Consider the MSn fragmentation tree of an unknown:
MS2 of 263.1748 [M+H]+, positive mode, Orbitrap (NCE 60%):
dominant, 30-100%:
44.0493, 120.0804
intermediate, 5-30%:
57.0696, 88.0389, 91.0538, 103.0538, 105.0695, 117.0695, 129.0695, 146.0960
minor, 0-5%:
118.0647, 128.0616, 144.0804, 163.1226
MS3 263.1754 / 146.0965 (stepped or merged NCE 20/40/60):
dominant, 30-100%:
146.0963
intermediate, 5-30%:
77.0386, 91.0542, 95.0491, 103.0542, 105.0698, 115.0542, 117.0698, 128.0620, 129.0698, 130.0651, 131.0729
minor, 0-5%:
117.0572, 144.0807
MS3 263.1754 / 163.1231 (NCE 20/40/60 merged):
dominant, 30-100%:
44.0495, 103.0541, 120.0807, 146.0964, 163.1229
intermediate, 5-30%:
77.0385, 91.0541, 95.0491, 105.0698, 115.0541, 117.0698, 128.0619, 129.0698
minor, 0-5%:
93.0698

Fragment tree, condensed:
C15H23N2O2+, minus C5H11NO2 gives C10H12N+
C15H23N2O2+, minus C5H8O2 gives C10H15N2+
- Elemental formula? C15H22N2O2
- Tentative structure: CC(C)(C)OC(=O)N1CCNCC1c1ccccc1
